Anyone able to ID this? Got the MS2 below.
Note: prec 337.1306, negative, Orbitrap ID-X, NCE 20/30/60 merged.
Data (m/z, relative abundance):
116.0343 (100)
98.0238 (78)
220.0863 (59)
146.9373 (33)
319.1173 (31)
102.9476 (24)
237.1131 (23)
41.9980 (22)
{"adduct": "[M-H]-", "formula": "C18H18N4O3", "smiles": "O=C(O)CCC(=O)N1CCc2[nH]cnc2C1c1cccc2[nH]ccc12"}
